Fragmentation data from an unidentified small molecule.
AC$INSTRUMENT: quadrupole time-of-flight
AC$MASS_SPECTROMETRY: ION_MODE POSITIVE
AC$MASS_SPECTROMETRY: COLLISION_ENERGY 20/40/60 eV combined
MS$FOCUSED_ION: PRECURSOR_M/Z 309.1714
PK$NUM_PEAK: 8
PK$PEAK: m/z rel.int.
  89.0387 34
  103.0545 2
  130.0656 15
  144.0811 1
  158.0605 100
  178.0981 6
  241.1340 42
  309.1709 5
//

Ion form [M+H]+; neutral M computed as 309.1714 - 1.0073 = 308.1641.
Within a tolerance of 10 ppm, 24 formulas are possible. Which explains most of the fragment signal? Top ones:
C18H20N4O +1.3 ppm, 100%
C15H21FN4O2 -2.4 ppm, 79%
C8H18F2N10O +2.6 ppm, 82%
C16H25N2O2P -4.0 ppm, 76%
C15H24N4OS -9.6 ppm, 79%
Of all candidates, C18H20N4O explains the product ions best (+1.3 ppm, RDBE 11).
Going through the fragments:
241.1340 C15H17N2O+, loss of C3H4N2
178.0981 C9H12N3O+, loss of C9H9N
158.0605 C10H8NO+, loss of C8H13N3
130.0656 C9H8N+, loss of C9H13N3O
Q: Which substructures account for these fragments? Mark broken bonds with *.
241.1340 *CC1CCCN1C(=O)c1cc2ccccc2n1C
178.0981 *C(=O)N1CCCC1Cn1cccn1
158.0605 *C(=O)c1cc2ccccc2n1C
130.0656 *c1cc2ccccc2n1C
The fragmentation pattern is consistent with Cn1c(C(=O)N2CCCC2Cn2cccn2)cc2ccccc21, formula C18H20N4O.
